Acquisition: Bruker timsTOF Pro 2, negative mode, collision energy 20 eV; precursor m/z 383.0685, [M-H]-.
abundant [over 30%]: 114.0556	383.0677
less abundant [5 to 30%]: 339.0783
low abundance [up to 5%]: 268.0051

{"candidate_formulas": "C17H15F3N2O3S (+0.6 ppm), C20H17O6P (-1.3 ppm), C12H22Cl2F3N2O2P (+2.5 ppm), C19H16ClF3O3 (+4.6 ppm), C22H15ClF2O2 (+7.6 ppm); 196 CHNOPSFCl formulas within 10 ppm", "formula": "C17H15F3N2O3S", "smiles": "O=C(O)C1CCCN1C(=O)Cc1csc(-c2cccc(C(F)(F)F)c2)n1"}
